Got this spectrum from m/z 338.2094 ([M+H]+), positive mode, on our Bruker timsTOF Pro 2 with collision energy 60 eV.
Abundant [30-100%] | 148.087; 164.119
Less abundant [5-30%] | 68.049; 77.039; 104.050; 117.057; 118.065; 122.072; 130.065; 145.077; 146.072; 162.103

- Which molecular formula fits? C18H23N7
- SMILES: CC(C)c1nc2n(n1)CC(NCc1cn(-c3ccccc3)nn1)CC2
